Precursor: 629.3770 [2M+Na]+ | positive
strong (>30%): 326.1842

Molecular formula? C17H25N3O2. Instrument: Bruker timsTOF Pro 2. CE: 40 eV. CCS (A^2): 240.6.
